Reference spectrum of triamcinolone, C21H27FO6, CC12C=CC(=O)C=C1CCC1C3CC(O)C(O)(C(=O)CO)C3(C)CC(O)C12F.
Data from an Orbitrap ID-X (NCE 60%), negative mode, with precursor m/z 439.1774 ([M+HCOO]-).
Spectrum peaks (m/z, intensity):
121.0656|146 C8H9O-;
277.0860|211;
291.1018|146;
292.1097|182 C19H16O3-;
307.1329|123 C20H19O3-;
310.1201|442 C19H18O4-;
325.1434|999 C20H21O4-;
345.1494|543 C20H22FO4-
